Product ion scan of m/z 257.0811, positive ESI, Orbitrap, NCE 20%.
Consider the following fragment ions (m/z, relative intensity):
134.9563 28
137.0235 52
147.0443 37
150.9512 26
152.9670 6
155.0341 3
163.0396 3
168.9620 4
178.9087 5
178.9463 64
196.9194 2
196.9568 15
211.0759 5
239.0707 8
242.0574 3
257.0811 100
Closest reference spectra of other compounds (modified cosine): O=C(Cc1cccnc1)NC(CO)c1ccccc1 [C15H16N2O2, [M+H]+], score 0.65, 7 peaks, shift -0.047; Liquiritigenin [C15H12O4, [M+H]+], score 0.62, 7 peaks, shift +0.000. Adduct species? [M+H]+. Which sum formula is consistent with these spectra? C15H12O4.
